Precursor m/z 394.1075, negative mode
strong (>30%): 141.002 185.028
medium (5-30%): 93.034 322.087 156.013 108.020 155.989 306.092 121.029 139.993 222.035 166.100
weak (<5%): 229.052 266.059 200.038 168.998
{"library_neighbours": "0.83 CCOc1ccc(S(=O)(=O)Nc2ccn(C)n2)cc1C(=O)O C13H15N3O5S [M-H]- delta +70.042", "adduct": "[M-H]-", "neutral_mass": "395.1151", "candidate_formulas": "C17H21N3O6S (-0.8 ppm), C17H22Cl2F3N3 (+1.2 ppm), C16H19FN5O4P (-2.8 ppm); 151 CHNOPSFCl formulas within 10 ppm", "formula": "C17H21N3O6S", "smiles": "C(C)Oc1ccc(S(=O)(=O)Nc2ccn(C3CCOCC3)n2)cc1C(=O)O", "name": "2-ethoxy-5-{[1-(oxan-4-yl)-1H-pyrazol-3-yl]sulfamoyl}benzoic acid", "instrument": "Bruker timsTOF Pro 2", "collision_energy": "40 eV", "ccs": "185.1"}
